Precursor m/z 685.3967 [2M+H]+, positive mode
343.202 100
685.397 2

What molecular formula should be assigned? C20H26N2O3. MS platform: Bruker timsTOF Pro 2. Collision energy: 20 eV. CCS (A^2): 260.6.
